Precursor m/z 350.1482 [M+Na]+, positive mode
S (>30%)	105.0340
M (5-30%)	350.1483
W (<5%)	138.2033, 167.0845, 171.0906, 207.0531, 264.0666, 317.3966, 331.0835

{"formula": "C18H21N3O3", "diagnostic_ions": "105.0340 = benzoyl", "rdbe": "10", "groups": "amide, benzene ring, piperidine", "smiles": "O=C(c1ccccc1)N1CCCCC1c1nnc(C2CCCO2)o1", "instrument": "Bruker timsTOF Pro 2", "collision_energy": "40 eV", "ccs": "188.5"}
